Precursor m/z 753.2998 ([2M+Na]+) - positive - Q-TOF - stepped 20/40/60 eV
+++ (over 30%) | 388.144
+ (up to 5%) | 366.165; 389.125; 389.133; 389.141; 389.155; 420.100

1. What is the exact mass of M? 365.1540
2. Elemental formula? C21H20FN3O2
